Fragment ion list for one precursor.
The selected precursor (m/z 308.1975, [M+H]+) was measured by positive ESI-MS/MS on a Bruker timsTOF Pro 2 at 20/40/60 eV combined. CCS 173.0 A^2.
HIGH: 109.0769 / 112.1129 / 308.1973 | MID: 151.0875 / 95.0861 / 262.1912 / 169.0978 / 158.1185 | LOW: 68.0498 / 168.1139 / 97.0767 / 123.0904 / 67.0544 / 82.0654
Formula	C16H25N3O3
Rdbe	6
Smiles	C(CC(=O)NC1(C(=O)O)CCC(C)CC1)c1cn(C)nc1C
